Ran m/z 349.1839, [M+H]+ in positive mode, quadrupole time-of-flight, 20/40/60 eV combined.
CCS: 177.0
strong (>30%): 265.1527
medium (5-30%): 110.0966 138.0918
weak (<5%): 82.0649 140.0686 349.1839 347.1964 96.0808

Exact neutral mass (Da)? 348.1773. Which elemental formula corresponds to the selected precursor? C15H24F3N4O2+. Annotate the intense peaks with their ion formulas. 265.1527 C12H20F3N2O+, 140.0686 C5H9F3N+, 138.0918 C8H12NO+, 110.0966 C7H12N+, 82.0649 C5H8N+. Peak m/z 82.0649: C5H8N+. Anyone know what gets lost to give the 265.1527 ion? C3H4N2O. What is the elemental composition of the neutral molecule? C15H23F3N4O2. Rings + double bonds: 5. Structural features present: amide, tertiary amine, piperidine, trifluoromethyl. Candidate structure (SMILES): CCN(CC(F)(F)F)C(=O)C1CCCN(C(C)c2nnc(C)o2)C1.
